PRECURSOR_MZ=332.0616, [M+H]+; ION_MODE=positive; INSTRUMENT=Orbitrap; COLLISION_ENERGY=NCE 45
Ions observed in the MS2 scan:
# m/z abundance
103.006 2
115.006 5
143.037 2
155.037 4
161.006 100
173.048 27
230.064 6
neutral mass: 331.0546
formula: C16H14ClN3OS
smiles: O=C(c1cc2ccccc2s1)N1CC(Cn2cc(Cl)cn2)C1
